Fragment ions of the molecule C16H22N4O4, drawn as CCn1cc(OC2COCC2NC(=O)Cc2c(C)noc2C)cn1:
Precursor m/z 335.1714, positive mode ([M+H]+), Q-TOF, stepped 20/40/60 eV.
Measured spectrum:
+++ (>30%): 181.0976 [C9H13N2O2+], 335.1723 [C16H23N4O4+]
++ (5-30%): 68.0504 [C4H6N+], 110.0608 [C6H8NO+], 113.0717 [C5H9N2O+], 125.0717 [C6H9N2O+], 155.0830 [C7H11N2O2+], 163.0873 [C9H11N2O+], 198.1243 [C9H16N3O2+]
+ (<5%): 85.0404 [C3H5N2O+], 153.0666 [C7H9N2O2+], 317.1614 [C16H21N4O3+]
CCS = 171.2
